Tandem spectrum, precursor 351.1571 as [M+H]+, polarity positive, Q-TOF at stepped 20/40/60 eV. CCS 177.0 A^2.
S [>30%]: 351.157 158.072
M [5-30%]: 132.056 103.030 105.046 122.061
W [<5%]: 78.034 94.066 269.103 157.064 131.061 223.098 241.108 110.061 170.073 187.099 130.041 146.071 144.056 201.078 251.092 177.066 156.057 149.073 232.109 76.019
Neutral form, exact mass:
350.1491
Which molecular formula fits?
C18H18N6O2
Predicted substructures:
lactam, nitrile, pyridine
Connectivity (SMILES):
c1cnc(N2CC(N3CC(c4nc(C5CC5)no4)CC3=O)C2)c(C#N)c1
